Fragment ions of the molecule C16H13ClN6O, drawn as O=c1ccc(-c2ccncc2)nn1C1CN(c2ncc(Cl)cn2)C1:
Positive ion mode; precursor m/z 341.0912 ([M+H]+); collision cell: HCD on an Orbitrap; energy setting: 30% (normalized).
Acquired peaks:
m/z 147.055; 11 | 168.032; 8 | 173.071; 3 | 200.082; 100 | 341.091; 18.
